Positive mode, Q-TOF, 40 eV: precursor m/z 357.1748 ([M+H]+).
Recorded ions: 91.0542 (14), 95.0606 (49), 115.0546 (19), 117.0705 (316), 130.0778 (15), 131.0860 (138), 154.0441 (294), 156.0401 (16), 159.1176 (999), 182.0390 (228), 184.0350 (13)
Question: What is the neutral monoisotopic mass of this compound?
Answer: 356.1671
Question: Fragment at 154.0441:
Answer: C6H8N3S+
Question: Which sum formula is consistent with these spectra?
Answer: C19H24N4OS
Question: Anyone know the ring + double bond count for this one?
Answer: 10
Question: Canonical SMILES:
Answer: Cc1cc(N)nc(SCC(=O)NC(C)c2ccc3c(c2)CCCC3)n1
